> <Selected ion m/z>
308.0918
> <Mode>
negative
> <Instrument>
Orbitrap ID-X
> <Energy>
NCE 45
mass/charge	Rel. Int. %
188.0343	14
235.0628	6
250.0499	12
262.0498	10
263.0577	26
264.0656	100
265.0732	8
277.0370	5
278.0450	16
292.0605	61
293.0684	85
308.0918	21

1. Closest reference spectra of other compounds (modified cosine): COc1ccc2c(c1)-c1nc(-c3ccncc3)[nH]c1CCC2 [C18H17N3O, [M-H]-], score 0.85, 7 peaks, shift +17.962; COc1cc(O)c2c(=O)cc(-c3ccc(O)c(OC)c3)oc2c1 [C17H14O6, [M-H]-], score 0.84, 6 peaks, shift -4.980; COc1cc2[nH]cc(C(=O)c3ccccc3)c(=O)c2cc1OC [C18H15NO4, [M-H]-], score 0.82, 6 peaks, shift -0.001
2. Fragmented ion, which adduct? [M-H]-
3. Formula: C18H15NO4
4. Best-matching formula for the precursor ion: C18H14NO4-
5. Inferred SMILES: COc1cc(OC)c2c(=O)c(C(=O)c3ccccc3)c[nH]c2c1
6. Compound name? 3-benzoyl-5,7-dimethoxyquinolin-4-ol
